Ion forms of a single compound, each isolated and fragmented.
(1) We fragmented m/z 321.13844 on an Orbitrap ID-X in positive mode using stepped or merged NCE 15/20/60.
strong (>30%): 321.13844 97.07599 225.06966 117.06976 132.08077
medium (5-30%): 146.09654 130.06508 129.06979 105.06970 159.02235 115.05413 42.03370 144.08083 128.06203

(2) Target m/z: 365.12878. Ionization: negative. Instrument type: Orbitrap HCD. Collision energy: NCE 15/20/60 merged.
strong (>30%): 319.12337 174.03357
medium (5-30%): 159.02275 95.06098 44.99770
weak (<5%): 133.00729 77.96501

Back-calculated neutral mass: 320.1312 from 321.13844 as [M+H]+; 320.1306 from 365.12878 as [M+HCOO]-.
Molecular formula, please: C15H20N4O2S. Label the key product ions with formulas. from the [M+HCOO]- precursor, 319.12337 C15H19N4O2S-; 174.03357 C5H8N3O2S-; 159.02275 C5H7N2O2S-; 95.06098 C5H7N2-. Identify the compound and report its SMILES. Cc1nn(C)cc1S(=O)(=O)NCC1Cc2ccccc2CN1.
